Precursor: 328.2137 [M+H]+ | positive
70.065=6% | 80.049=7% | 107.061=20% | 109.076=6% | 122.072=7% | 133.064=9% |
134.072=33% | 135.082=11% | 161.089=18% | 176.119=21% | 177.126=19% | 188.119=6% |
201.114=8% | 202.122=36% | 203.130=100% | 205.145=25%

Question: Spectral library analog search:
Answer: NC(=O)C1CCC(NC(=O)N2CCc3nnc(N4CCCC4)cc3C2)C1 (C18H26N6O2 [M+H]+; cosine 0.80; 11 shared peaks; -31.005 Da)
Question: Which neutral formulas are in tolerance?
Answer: C18H25N5O (+1.6 ppm), C16H30N3O2P (-3.5 ppm), C13H31FN3O3P (-7.0 ppm), C12H30ClN5O3 (+8.3 ppm); 18 CHNOPSFCl formulas within 10 ppm
Question: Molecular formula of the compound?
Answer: C18H25N5O
Question: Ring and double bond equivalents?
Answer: 9
Question: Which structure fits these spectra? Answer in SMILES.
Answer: O=C(NC1CC=CCC1)N1CCc2nnc(N3CCCC3)cc2C1
Question: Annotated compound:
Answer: N-(cyclohex-3-en-1-yl)-3-(pyrrolidin-1-yl)-5H,6H,7H,8H-pyrido[4,3-c]pyridazine-6-carboxamide
Question: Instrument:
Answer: Bruker timsTOF Pro 2
Question: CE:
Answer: 60 eV
Question: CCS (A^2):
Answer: 187.6
